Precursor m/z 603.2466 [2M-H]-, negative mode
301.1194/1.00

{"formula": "C16H18N2O4", "instrument": "Bruker timsTOF Pro 2", "collision_energy": "20 eV", "ccs": "240.7"}
